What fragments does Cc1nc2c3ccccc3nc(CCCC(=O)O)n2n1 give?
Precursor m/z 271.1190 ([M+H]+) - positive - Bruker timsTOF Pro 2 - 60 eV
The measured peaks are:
mz = [77.039,90.034,91.042,92.050,102.035,103.042,104.050,117.046,118.053,129.046,131.061,134.072,143.062,155.061,170.073,175.099,197.082,198.087,211.098]
I = [147,678,221,198,397,152,403,374,1000,844,272,164,191,190,157,241,254,151,293]
CCS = 156.2
